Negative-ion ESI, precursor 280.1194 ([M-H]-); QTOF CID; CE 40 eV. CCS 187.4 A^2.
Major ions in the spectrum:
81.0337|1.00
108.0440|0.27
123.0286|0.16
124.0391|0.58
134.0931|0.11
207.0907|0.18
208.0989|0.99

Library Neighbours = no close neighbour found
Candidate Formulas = C14H19NO5 (+1.3 ppm), C15H23NS2 (-1.8 ppm), C7H16F5N5O (-2.9 ppm), C15H15N5O (-3.5 ppm), C12H18F3NO3 (+10.0 ppm); 15 CHNOPSFCl formulas within 10 ppm
Formula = C14H19NO5
Smiles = C(CN(CC1CCCO1)C(=O)c1ccoc1C)C(=O)O
